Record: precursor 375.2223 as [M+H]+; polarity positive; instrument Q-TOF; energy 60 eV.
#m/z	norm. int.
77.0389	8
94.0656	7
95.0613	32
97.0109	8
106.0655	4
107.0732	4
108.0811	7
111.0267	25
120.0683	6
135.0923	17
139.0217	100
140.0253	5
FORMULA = C20H30N4OS
FRAGMENTS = 139.0217 C7H7OS+, 111.0267 C6H7S+, 95.0613 C5H7N2+
RDBE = 8
SMILES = CCc1ccsc1C(=O)N(C)CC1CCCN(CC)C1c1cnn(C)c1
